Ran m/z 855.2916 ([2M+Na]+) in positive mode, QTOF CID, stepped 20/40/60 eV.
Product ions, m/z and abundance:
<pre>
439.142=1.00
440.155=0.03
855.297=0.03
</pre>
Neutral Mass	416.1518
Formula	C20H24N4O4S
